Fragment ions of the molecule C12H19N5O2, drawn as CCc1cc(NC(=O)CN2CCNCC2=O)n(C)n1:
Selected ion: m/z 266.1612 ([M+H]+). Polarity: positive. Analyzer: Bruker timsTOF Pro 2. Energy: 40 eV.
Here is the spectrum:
30-100%:
126.103 [C6H12N3+],85.077 [C4H9N2+]
5-30%:
98.071 [C4H8N3+],113.071 [C5H9N2O+],111.080
0-5%:
138.103 [C7H12N3+],141.067 [C6H9N2O2+],109.076 [C6H9N2+]
